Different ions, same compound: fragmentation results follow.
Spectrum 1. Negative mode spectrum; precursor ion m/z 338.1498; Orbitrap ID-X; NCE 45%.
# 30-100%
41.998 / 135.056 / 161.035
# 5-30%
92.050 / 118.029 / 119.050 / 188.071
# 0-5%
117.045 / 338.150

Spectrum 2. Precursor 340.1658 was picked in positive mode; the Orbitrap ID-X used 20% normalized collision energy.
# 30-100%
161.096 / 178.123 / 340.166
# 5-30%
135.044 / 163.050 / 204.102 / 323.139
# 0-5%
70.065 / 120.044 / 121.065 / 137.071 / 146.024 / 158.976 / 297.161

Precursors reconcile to 339.1571 from 338.1498 as [M-H]-; 339.1585 from 340.1658 as [M+H]+.
Neutral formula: C19H21N3O3. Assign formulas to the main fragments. from the [M-H]- precursor, 161.035 C8H5N2O2-, 135.056 C7H7N2O-, 119.050 C8H7O-, 92.050 C6H6N-, 41.998 CNO-. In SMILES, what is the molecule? COc1ccc(C2CCN(C(=O)Nc3ccc(C(N)=O)cc3)C2)cc1.
